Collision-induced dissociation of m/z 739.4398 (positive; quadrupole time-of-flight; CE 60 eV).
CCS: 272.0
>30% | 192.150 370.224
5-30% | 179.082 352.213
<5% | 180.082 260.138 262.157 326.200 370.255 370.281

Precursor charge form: [2M+H]+. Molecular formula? C20H27N5O2. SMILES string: Cc1cc(N)ncc1C1CCN(C(=O)c2n[nH]c3c2CC(C)OC3C)CC1.
